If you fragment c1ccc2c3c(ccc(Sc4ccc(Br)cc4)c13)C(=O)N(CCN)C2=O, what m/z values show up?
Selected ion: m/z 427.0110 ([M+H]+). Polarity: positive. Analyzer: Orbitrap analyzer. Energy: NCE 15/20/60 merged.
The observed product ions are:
Mass;Int.
58.0651;0.309
180.0026;0.052
181.0058;0.031
186.9213;0.159
196.0524;0.042
222.0554;0.056
223.0633;0.046
234.0502;0.133
237.0605;0.218
238.0265;0.059
238.0634;0.187
259.0455;1.000
286.0332;0.029
340.9629;0.035
355.9745;0.127
365.9589;0.490
409.9851;0.969
427.0122;0.113
